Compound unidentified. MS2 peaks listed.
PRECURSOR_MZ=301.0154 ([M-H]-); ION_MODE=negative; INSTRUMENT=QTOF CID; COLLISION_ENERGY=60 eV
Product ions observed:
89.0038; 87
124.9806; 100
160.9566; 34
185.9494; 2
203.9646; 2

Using [M-H]-, the arithmetic 301.0154 + 1.0073 gives 302.0227 Da for M.
Within 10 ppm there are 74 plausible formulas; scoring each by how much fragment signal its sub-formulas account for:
C12H12Cl2N2O3 +0.6 ppm, 99%
C11H12ClN2O4P +1.2 ppm, 99%
C9H11N4O4PS -3.9 ppm, 99%
C7H10F3N4O2PS +4.2 ppm, 100%
Result: C12H12Cl2N2O3 (+0.6 ppm, RDBE 7). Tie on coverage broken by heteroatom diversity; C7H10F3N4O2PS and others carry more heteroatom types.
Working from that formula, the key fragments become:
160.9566 C6H3Cl2O-, loss of C6H8N2O2
124.9806 C6H2ClO-, loss of C6H9ClN2O2
89.0038 C6HO-, loss of C6H10Cl2N2O2
Putative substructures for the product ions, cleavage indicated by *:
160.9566 *c1cc(Cl)cc(Cl)c1O
Annotated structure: 3,5-dichloro-2-hydroxy-N-(1-methyl-5-oxopyrrolidin-3-yl)benzamide (C12H12Cl2N2O3), O=C(NC1CC(=O)N(C)C1)c1cc(Cl)cc(Cl)c1O
